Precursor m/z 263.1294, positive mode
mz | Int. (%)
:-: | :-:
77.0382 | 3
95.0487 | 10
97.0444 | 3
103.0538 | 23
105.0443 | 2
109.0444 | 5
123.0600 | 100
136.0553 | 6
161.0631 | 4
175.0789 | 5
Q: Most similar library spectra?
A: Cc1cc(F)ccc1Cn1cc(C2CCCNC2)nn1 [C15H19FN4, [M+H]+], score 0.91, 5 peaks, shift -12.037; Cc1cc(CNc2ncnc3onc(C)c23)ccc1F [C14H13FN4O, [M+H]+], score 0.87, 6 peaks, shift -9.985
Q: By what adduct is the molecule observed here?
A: [M+H]+
Q: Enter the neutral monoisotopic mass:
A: 262.1230
Q: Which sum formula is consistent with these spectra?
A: C13H15FN4O
Q: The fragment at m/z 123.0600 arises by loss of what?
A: C5H8N4O
Q: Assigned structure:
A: CC(=O)NCc1cn(Cc2cc(C)ccc2F)nn1
Q: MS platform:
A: Orbitrap ID-X
Q: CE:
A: 60% (normalized)
